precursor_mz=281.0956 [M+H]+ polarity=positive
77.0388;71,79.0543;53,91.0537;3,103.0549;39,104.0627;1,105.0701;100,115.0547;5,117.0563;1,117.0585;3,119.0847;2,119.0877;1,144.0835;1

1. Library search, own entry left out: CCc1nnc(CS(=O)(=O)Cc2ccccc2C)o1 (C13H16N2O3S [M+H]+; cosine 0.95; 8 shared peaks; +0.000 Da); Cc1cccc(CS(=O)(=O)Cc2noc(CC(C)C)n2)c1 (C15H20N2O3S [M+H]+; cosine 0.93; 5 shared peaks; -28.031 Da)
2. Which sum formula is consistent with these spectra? C13H16N2O3S
3. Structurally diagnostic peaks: 91.0537 = benzyl/tropylium; 77.0388 = phenyl
4. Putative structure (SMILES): c1ccc(C)cc1CS(=O)(=O)Cc1nnc(CC)o1
5. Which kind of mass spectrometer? Bruker timsTOF Pro 2
6. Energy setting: 60 eV
7. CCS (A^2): 157.6
